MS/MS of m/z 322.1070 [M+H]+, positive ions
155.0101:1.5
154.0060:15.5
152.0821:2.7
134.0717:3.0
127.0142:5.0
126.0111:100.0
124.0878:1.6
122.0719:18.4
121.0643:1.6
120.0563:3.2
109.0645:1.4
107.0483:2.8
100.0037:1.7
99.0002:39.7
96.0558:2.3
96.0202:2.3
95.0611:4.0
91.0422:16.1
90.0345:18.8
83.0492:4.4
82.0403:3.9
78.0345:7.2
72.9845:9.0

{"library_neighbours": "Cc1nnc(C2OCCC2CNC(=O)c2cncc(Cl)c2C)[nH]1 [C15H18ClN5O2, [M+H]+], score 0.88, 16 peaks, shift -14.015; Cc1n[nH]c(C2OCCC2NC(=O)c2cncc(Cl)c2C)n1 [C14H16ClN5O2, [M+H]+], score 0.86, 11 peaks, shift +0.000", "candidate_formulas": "C14H16ClN5O2 (+1.5 ppm), C14H15F4NO3 (+2.9 ppm), C11H16FN3O7 (+7.8 ppm), C12H15ClF3N5 (+9.1 ppm), C14H21ClFNO2S (+9.9 ppm); 63 CHNOPSFCl formulas within 10 ppm", "formula": "C14H16ClN5O2", "fragments": "154.0060 C7H5ClNO+, 126.0111 C6H5ClN+, 122.0719 C6H8N3+, 91.0422 C6H5N+, 90.0345 C6H4N+, 83.0492 C5H7O+, 82.0403 C3H4N3+, 78.0345 C5H4N+", "rdbe": "9", "groups": "amide; pyridine; aryl chloride", "smiles": "C(=O)(NCC1CCOC1c1ncn[nH]1)c1cncc(Cl)c1C", "instrument": "Bruker timsTOF Pro 2", "collision_energy": "60 eV", "ccs": "173.9"}
